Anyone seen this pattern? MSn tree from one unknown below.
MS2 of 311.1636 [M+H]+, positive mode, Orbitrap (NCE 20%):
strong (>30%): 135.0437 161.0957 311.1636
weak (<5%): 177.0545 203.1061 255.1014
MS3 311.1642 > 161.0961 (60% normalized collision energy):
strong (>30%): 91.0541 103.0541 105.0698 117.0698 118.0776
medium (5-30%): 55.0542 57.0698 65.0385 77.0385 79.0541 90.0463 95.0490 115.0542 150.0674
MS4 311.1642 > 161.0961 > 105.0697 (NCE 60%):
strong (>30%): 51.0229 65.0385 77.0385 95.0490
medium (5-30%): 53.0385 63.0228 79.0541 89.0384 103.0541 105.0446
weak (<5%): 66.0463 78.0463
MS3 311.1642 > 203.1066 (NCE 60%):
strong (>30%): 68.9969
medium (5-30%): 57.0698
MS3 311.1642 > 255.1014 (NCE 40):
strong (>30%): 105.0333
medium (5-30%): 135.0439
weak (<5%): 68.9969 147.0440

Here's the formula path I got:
C20H23O3+ -(C9H10O2)-> C11H13O+ -(C3H4O)-> C8H9+
C20H23O3+ -(C7H8O)-> C13H15O2+
C20H23O3+ -(C4H8)-> C16H15O3+
State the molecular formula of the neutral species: C20H22O3
What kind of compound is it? Linear 1,3-diarylpropanoids / Chalcones and dihydrochalcones
Proposed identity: Avobenzone
Connectivity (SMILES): COc1ccc(C(=O)CC(=O)c2ccc(C(C)(C)C)cc2)cc1
